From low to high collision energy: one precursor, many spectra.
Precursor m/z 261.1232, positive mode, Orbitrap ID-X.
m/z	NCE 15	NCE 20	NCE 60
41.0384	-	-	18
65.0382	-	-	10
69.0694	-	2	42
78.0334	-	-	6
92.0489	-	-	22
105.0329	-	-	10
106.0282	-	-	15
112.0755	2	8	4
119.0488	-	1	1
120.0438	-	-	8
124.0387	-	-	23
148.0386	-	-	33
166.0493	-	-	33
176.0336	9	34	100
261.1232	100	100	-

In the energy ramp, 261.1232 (C14H17N2O3+) starts as the base peak and 176.0336 (C9H6NO3+) ends as it.
{"adduct": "[M+H]+", "formula": "C14H16N2O3", "smiles": "O=C1COc2ccc(C(=O)N3CCCCC3)cc2N1", "name": "6-(piperidin-1-ylcarbonyl)-2H-1,4-benzoxazin-3(4H)-one"}
